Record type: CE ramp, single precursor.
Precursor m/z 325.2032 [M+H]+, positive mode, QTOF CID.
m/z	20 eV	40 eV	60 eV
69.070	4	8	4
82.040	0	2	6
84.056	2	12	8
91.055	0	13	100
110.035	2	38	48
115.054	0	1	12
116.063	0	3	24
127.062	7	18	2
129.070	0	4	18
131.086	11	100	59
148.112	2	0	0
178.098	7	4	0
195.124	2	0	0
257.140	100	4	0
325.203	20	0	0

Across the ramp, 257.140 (C14H17N4O+) is the base peak at the low end and 91.055 (C7H7+) at the high end.
FRAGMENTS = 257.140 C14H17N4O+; 131.086 C10H11+; 129.070 C10H9+; 127.062 C4H7N4O+; 116.063 C9H8+; 115.054 C9H7+; 110.035 C4H4N3O+; 91.055 C7H7+
FORMULA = C19H24N4O
SMILES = c1nn(C(C)C2CC2)cc1NC(=O)NC1CCc2ccccc2C1
